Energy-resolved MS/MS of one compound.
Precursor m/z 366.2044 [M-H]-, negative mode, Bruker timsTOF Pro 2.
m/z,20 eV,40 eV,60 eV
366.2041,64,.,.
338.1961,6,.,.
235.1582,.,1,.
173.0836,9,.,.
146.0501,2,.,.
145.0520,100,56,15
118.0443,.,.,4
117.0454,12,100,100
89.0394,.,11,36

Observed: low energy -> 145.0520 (C7H5N4-) base peak; high energy -> 117.0454 (C7H5N2-) base peak.
Peak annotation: 145.0520 C7H5N4-, 117.0454 C7H5N2-
Empirical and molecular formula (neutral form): C19H25N7O
In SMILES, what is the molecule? CCc1c(NC(=O)C(C)n2nnc(-c3ccccc3)n2)cnn1CC(C)C
Which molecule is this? N-[5-ethyl-1-(2-methylpropyl)-1H-pyrazol-4-yl]-2-(5-phenyl-2H-1,2,3,4-tetrazol-2-yl)propanamide
